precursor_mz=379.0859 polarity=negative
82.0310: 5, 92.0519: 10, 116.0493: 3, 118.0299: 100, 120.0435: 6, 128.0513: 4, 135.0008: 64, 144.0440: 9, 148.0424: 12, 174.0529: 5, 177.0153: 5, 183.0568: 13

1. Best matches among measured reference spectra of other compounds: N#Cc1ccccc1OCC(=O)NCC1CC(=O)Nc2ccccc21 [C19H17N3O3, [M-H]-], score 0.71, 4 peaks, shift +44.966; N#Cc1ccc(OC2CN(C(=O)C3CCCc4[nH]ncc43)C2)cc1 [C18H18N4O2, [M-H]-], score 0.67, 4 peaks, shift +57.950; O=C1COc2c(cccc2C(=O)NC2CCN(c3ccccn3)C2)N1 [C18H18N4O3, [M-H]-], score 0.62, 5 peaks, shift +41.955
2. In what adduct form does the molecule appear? [M-H]-
3. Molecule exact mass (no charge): 380.0928
4. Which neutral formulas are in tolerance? C21H17ClN2O3 (+1.1 ppm), C16H20ClF3N2OS (-1.4 ppm), C17H23Cl2FO4 (-6.8 ppm); 171 CHNOPSFCl formulas within 10 ppm
5. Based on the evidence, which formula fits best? C21H17ClN2O3
6. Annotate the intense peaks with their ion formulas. 183.0568 C11H7N2O-, 148.0424 C8H6NO2-, 144.0440 C9H6NO-, 118.0299 C7H4NO-, 92.0519 C6H6N-
7. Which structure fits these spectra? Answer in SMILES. O=C(NC1CC1)c1cccc(NC(=O)c2ccc(-c3ccccc3Cl)o2)c1
8. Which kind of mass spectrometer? Bruker timsTOF Pro 2
9. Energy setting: 60 eV
10. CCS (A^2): 202.3
